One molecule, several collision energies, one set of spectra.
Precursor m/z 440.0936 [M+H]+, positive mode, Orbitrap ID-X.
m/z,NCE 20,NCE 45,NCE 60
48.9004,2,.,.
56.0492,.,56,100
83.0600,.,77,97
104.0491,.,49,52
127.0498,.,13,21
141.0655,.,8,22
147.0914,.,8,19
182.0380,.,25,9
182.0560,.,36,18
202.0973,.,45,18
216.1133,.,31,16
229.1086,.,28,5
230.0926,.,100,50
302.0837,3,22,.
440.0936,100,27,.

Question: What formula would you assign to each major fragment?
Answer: 229.1086 C12H13N4O+; 216.1133 C12H14N3O+; 182.0380 C7H8N3OS+; 147.0914 C9H11N2+; 104.0491 C7H6N+; 83.0600 C4H7N2+
Question: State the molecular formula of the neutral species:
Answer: C21H18ClN5O2S
Question: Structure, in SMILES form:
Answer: Cc1c(N=C2SCC(=O)N2N=Cc2ccccc2Cl)c(=O)n(-c2ccccc2)n1C
